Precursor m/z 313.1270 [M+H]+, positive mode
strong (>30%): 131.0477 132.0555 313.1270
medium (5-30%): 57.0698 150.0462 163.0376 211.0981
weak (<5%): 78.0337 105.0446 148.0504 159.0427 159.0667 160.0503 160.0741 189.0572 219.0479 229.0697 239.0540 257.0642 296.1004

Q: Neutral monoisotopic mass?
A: 312.1198
Q: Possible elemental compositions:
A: C14H15F3N4O (-0.2 ppm), C13H26Cl2N2S (+1.1 ppm), C13H22F2O4S (-3.1 ppm), C11H22ClFN4OS (+3.3 ppm), C17H14F2N4 (+3.4 ppm); 23 CHNOPSFCl formulas within 5 ppm
Q: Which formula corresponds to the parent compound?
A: C14H15F3N4O
Q: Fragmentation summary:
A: 239.0540 C10H6F3N4+; 219.0479 C10H5F2N4+; 211.0981 C12H11N4+; 160.0503 C8H6N3O+; 132.0555 C7H6N3+; 131.0477 C7H5N3+; 57.0698 C4H9+
Q: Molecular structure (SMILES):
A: CC(C)(C)C(NC(=O)c1ccnc2nccnc12)C(F)(F)F
Q: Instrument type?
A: Orbitrap ID-X
Q: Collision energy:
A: merged NCE 15/20/60
